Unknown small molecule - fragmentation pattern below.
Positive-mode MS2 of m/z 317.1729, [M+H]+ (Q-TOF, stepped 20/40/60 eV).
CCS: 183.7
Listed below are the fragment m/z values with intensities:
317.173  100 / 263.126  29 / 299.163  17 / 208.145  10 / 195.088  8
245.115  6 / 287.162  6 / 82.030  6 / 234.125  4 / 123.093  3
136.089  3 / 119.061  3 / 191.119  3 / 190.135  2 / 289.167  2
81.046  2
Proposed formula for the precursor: C15H21N6O2+
Key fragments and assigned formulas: 299.163 C15H19N6O+, 287.162 C14H19N6O+, 263.126 C11H15N6O2+, 245.115 C11H13N6O+, 234.125 C12H16N3O2+, 208.145 C11H18N3O+, 195.088 C8H11N4O2+, 82.030 C4H4NO+
Neutral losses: H2O (water) to 299.163; CH2O (formaldehyde) to 287.162
Which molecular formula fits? C15H20N6O2
Translate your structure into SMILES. Cn1nncc1C(=O)NC1CCOC1c1cnn(CC2CC2)c1
Name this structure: N-[(2R,3S)-2-[1-(cyclopropylmethyl)-1H-pyrazol-4-yl]oxolan-3-yl]-1-methyl-1H-1,2,3-triazole-5-carboxamide
